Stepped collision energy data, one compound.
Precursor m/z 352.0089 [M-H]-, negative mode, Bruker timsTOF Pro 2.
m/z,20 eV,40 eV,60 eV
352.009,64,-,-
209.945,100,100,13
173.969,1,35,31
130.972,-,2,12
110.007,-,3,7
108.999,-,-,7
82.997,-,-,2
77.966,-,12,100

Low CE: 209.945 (C5H5ClNO2S2-) most intense. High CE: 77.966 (NO2S-) most intense.
- Main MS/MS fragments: 209.945 C5H5ClNO2S2-; 173.969 C5H4NO2S2-; 130.972 C5H4ClS-; 77.966 NO2S-
- From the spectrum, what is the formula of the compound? C12H16ClNO5S2
- Structure, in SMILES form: Cc1cc(S(=O)(=O)NCC2(C(=O)O)CCOCC2)sc1Cl
